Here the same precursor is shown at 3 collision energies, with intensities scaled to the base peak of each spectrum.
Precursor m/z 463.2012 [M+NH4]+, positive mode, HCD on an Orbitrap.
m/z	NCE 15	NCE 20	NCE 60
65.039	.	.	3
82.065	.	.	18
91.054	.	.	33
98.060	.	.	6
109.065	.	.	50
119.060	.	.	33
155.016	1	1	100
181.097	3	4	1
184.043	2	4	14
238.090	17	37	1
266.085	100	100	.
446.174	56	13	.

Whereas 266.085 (C13H16NO3S+) is the most intense fragment under gentle conditions, 155.016 (C7H7O2S+) prevails under harsh ones.
What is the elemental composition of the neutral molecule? C22H27N3O5S. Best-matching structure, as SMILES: CCOC(=O)Nc1ccc(NC(=O)C2CCN(S(=O)(=O)c3ccc(C)cc3)CC2)cc1.
